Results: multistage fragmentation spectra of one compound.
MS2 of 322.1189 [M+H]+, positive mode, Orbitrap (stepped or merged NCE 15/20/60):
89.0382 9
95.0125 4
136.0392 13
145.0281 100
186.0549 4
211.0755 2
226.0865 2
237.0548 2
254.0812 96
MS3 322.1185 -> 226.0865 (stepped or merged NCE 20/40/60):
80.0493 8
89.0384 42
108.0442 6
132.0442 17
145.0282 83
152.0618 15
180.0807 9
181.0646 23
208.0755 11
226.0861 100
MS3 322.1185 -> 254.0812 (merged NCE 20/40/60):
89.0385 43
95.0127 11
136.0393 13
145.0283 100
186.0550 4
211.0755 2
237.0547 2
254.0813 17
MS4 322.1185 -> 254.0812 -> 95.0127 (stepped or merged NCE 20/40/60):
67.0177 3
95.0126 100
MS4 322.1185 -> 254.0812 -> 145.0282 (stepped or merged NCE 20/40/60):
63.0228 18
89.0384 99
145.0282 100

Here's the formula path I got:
C18H16N3O3+ -(C4H4N2O)-> C14H12NO2+
C18H16N3O3+ -(C3H4N2)-> C15H12NO3+ -(C6H7NO)-> C9H5O2+
{"formula": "C18H15N3O3", "smiles": "c1ccn(C(CNC(=O)c2cc3ccccc3o2)c2ccco2)n1"}
